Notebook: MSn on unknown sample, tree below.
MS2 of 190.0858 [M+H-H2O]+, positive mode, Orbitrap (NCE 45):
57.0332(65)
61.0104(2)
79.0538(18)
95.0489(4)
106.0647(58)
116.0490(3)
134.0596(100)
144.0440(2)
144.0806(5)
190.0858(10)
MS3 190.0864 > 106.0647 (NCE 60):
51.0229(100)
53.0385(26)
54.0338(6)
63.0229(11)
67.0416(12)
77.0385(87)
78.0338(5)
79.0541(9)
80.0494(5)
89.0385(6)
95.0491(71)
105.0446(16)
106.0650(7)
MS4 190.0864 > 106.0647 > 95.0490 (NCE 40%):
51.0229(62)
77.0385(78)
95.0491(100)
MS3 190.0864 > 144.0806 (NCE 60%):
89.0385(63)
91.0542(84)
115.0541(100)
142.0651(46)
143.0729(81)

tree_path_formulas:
C11H12NO2+ -(C4H4O2)-> C7H8N+
C11H12NO2+ -(CH2O2)-> C10H10N+
Q: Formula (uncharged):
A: C11H13NO3
Q: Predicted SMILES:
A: CCC(=O)Nc1c(C)cccc1C(=O)O
